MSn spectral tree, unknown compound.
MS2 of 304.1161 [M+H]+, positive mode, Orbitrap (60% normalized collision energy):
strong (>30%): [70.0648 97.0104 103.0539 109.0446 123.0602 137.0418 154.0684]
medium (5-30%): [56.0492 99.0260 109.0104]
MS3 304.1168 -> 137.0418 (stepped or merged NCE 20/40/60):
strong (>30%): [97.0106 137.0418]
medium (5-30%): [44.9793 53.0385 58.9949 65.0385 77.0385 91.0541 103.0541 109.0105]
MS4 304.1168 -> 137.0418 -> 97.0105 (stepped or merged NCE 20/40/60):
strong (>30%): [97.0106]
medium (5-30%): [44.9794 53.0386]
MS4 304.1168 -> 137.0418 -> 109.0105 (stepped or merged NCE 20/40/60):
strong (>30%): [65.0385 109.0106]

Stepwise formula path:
C17H19FNOS+ -(C9H10FNO)-> C8H9S+ -(C3H4)-> C5H5S+
C17H19FNOS+ -(C9H10FNO)-> C8H9S+ -(C2H4)-> C6H5S+
From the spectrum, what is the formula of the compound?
C17H18FNOS
Suggested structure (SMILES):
O=C(CCc1ccccc1F)NCC1(c2ccsc2)CC1
